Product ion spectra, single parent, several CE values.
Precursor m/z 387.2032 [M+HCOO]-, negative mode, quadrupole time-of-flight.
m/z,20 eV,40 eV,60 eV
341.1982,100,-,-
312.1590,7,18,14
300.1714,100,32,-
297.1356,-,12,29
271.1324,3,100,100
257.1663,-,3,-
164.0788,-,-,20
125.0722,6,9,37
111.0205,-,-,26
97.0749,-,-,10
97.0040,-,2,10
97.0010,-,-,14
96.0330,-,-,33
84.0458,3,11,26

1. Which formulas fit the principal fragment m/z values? 341.1982 C19H25N4O2-, 300.1714 C17H22N3O2-, 297.1356 C16H17N4O2-, 125.0722 C6H9N2O-, 96.0330 C4H4N2O-, 84.0458 C4H6NO-
2. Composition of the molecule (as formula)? C19H26N4O2
3. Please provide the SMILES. Cc1noc(CC)c1NC(=O)NCC1CN(C)CC1c1ccccc1
